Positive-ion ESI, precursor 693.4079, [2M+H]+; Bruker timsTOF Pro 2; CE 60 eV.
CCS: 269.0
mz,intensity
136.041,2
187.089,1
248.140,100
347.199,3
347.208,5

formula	C18H26N4O3
fragments	347.208 C18H27N4O3+; 248.140 C13H18N3O2+
smiles	Cc1cc(C(=O)N2CCN(C(C)C(=O)N3CCCC3)CC2)cc(O)n1
